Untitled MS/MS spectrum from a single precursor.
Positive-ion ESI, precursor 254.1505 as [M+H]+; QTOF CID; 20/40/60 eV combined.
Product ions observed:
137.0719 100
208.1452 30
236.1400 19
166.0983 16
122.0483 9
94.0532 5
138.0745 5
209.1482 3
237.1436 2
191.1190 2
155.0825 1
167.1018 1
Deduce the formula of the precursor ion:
C12H20N3O3+
Main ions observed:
236.1400 C12H18N3O2+; 208.1452 C11H18N3O+; 137.0719 C7H9N2O+
Name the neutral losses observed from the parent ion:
H2O (water) to 236.1400; CH2O2 (formic acid (or H2O + CO)) to 208.1452
Best-fit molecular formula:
C12H19N3O3
Degrees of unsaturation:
5
Inferred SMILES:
CC(C)c1cc(C(=O)NCC(C)(C)C(=O)O)n[nH]1
